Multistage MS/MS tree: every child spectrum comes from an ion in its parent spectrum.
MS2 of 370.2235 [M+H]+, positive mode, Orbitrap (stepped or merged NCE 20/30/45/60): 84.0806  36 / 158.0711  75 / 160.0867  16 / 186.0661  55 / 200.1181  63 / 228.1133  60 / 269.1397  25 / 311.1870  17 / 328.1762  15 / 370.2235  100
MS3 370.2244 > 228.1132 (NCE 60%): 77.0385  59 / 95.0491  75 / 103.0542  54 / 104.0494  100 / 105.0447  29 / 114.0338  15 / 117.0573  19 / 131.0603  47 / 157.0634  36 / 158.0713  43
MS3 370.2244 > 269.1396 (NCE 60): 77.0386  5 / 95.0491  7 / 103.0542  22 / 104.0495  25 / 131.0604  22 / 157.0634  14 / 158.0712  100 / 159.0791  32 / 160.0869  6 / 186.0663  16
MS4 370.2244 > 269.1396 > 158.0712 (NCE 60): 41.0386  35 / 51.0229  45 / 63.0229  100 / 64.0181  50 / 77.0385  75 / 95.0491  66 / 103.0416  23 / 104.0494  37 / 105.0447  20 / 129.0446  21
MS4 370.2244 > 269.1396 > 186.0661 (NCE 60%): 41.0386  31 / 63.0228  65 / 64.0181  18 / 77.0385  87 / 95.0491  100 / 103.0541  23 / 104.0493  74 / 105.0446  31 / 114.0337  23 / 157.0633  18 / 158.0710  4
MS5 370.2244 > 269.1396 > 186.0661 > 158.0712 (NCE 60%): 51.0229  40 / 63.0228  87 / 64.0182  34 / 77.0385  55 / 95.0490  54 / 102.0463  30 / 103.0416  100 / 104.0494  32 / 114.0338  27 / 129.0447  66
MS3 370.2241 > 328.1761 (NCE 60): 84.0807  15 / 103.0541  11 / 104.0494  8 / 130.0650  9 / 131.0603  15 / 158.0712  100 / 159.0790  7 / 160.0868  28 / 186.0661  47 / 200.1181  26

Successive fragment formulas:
C20H28N5O2+ -(C7H14N2O)-> C13H14N3O+
C20H28N5O2+ -(C5H11NO)-> C15H17N4O+ -(C6H9NO)-> C9H8N3+
C20H28N5O2+ -(C5H11NO)-> C15H17N4O+ -(C5H9N)-> C10H8N3O+ -(CO)-> C9H8N3+
C20H28N5O2+ -(C3H6)-> C17H22N5O2+
1. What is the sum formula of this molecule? C20H27N5O2
2. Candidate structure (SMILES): O=C(c1cc(C2CC2)nc2c1cnn2C(C)C)N1CCCC(NC(C)=O)C1
